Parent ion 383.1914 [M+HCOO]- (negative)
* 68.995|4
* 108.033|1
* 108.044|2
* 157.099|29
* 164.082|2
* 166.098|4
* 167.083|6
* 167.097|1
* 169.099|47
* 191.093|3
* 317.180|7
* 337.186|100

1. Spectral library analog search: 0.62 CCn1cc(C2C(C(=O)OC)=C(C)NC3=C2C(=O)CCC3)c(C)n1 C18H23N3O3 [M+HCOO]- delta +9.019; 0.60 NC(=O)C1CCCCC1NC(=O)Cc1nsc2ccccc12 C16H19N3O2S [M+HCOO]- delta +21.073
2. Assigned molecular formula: C14H25F3N4O2
3. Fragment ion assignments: 337.186 C14H24F3N4O2-; 169.099 C8H13N2O2-; 157.099 C7H13N2O2-
4. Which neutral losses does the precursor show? CH2O2 (formic acid from the adduct) to 337.186
5. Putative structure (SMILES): NC(C(=O)NCC(N1CCNCC1)C(F)(F)F)C1CCOCC1
6. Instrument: Bruker timsTOF Pro 2
7. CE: 40 eV
8. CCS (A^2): 181.3
